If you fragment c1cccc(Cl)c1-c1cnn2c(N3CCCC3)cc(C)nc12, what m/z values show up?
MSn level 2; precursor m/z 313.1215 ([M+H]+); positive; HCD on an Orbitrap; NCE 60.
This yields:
M/Z          Height
70.065       18
96.081       21
134.071      13
182.085      19
208.088      31
209.095      28
222.103      26
223.111      72
235.099      58
244.064      18
247.099      10
248.107      16
249.114      48
250.123      45
251.143      100
276.138      12
277.146      88
278.154      39
286.112      26
313.123      40
